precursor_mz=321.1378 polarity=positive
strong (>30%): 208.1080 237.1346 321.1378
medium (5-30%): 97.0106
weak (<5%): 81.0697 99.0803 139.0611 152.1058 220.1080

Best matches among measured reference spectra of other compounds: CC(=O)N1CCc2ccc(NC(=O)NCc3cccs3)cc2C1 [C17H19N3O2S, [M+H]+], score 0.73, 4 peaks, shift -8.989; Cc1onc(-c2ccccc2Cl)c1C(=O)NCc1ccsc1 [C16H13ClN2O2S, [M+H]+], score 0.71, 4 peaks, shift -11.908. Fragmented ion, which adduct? [M+H]+. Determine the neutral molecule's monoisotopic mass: 320.1307. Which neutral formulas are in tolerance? C15H20N4O2S (-0.5 ppm), C7H22ClFN8OS (-1.4 ppm), C12H18F2N4O4 (+2.8 ppm); 24 CHNOPSFCl formulas within 5 ppm. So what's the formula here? C15H20N4O2S. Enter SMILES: O=C(NCc1cccs1)Nc1cnn(CC2CCCCO2)c1. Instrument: Orbitrap ID-X. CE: 20% (normalized).
